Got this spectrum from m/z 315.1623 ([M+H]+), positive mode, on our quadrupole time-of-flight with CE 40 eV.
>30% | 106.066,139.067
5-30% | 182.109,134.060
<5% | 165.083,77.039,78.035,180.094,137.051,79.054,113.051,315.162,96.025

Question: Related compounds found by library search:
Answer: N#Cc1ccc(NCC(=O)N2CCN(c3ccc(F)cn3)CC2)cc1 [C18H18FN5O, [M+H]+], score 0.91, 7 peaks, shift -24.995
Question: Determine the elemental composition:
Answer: C17H19FN4O
Question: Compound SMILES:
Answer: O=C(CCc1ccncc1)N1CCN(c2ccc(F)cn2)CC1
Question: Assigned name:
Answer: 1-[4-(5-fluoropyridin-2-yl)piperazin-1-yl]-3-(pyridin-4-yl)propan-1-one
